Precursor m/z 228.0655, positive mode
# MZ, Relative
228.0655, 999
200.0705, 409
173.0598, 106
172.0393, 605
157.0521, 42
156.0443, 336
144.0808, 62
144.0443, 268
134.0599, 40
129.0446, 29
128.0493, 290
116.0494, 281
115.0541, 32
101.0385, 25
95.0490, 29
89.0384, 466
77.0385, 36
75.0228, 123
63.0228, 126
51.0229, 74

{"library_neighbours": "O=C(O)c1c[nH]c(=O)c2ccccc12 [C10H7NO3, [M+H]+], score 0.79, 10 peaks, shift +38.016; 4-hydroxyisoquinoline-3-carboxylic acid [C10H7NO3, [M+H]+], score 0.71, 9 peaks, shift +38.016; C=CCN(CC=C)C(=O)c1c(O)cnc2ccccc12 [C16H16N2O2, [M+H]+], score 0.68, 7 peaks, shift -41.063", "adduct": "[M+H-H2O]+", "candidate_formulas": "C13H11NO4 (-0.1 ppm), C6H17ClN3O3P (-3.3 ppm), C10H12FNO5 (-4.7 ppm); 9 CHNOPSFCl formulas within 5 ppm", "formula": "C13H11NO4", "diagnostic_ions": "77.0385 = phenyl", "rdbe": "9", "smiles": "O=C(O)c1c[nH]cc1-c1ccc2c(c1)OCCO2", "instrument": "Orbitrap ID-X, MSn scans merged into one pseudo-MS2", "collision_energy": "NCE 20/40/45/60 merged"}
